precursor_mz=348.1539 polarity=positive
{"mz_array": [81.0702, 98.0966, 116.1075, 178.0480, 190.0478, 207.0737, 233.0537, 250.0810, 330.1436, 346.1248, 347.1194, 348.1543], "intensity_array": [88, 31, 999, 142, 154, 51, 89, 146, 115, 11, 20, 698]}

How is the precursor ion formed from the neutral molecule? [M+H]+
MONOISOTOPIC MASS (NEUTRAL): 347.1457
Write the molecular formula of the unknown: C15H20F3N3O3
MS2 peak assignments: 330.1436 C15H19F3N3O2+; 250.0810 C9H11F3N3O2+; 233.0537 C9H8F3N2O2+; 207.0737 C8H10F3N2O+; 190.0478 C8H7F3NO+; 178.0480 C7H7F3NO+; 116.1075 C6H14NO+; 81.0702 C6H9+
What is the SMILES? O=C(NCc1ccc(OCC(F)(F)F)nc1)NC1CCC(CO)C1
Proper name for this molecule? 3-[(1S,3R)-3-(hydroxymethyl)cyclopentyl]-1-{[6-(2,2,2-trifluoroethoxy)pyridin-3-yl]methyl}urea
MS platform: Bruker timsTOF Pro 2
Collision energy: 20 eV
Collision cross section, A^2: 182.3
